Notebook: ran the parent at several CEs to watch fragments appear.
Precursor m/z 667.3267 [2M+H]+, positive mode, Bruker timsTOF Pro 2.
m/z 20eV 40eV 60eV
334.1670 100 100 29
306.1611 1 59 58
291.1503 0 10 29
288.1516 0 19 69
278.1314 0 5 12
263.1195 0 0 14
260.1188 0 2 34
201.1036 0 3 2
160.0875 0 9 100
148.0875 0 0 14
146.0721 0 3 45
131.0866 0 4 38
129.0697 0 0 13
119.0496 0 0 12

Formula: C19H19N5O
Smiles: c1cccc2c1COC21CCN(c2nnnn2-c2ccc(C)cc2)C1
